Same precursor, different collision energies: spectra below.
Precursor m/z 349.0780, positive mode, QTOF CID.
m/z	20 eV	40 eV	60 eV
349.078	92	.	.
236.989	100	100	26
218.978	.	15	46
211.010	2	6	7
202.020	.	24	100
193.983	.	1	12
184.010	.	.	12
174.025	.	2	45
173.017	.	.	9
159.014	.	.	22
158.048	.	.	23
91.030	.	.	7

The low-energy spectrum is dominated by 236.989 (C10H6ClN2OS+), the high-energy spectrum by 202.020 (C10H6N2OS+).
ADDUCT: [M+H]+
FRAGMENTS: 236.989 C10H6ClN2OS+, 218.978 C10H4ClN2S+, 202.020 C10H6N2OS+, 193.983 C9H5ClNS+, 184.010 C10H4N2S+, 174.025 C9H6N2S+, 159.014 C9H5NS+, 158.048 C9H6N2O+
FORMULA: C17H17ClN2O2S
SMILES: O=C(Nc1cccnc1-c1ccc(Cl)s1)C1CCOC1C1CC1
